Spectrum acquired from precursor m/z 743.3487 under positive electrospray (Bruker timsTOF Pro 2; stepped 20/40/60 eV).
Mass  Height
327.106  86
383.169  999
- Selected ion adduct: [2M+Na]+
- Composition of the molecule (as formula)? C18H24N4O4
- Which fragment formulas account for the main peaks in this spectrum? 383.169 C18H24N4NaO4+, 327.106 C14H16N4NaO4+
- Unsaturation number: 9
- Compound: 2-(butan-2-yloxy)-4-[(2R,4R)-4-methoxy-2-(5-methyl-1,3,4-oxadiazol-2-yl)pyrrolidine-1-carbonyl]pyridine
- Proposed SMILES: CCC(C)Oc1cc(C(=O)N2CC(OC)CC2c2nnc(C)o2)ccn1
